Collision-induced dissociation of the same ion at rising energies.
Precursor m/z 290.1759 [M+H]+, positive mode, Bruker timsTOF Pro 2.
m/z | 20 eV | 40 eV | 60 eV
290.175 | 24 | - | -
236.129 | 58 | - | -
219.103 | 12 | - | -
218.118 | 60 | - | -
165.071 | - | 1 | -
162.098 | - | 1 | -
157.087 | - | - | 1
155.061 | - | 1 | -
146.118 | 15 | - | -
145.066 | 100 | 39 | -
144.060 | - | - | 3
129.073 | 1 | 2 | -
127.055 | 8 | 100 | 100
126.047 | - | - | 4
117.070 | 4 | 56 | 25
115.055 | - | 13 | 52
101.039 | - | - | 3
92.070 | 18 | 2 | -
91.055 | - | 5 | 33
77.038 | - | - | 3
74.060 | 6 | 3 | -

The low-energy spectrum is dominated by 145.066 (C10H9O+), the high-energy spectrum by 127.055 (C10H7+).
Provide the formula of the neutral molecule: C17H23NO3. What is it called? N-[3-(cyclopropylmethoxy)-2-hydroxypropyl]-2-phenylcyclopropane-1-carboxamide. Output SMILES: O=C(NCC(O)COCC1CC1)C1CC1c1ccccc1.
